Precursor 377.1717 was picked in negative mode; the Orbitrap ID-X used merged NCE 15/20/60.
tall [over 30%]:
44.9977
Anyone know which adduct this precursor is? [M+HCOO]-
Empirical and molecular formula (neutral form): C18H24N2O4
What's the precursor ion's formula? C19H25N2O6-
Identify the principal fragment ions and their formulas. 44.9977 CHO2-
SMILES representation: CC(=O)N1CCC(CNC(=O)CCc2cccc3c2OCO3)CC1
